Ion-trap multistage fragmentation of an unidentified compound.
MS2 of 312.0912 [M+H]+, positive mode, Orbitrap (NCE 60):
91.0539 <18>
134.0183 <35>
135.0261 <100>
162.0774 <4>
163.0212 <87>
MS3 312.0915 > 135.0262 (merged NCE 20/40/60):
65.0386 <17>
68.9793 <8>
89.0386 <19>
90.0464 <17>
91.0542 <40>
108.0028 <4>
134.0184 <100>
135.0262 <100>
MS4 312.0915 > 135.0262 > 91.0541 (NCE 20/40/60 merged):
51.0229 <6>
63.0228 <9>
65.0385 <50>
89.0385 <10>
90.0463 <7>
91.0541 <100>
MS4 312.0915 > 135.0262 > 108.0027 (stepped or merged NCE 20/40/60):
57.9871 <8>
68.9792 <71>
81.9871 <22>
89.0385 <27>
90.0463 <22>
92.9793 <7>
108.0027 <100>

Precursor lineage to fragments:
C15H14N5OS+ -(C7H7N5O)-> C8H7S+ -(CS)-> C7H7+
C15H14N5OS+ -(C7H7N5O)-> C8H7S+ -(C2H3)-> C6H4S+
Which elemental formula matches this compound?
C15H13N5OS
Resolved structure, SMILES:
Cn1ncc2c(NCc3cc(-c4ccoc4)cs3)ncnc21
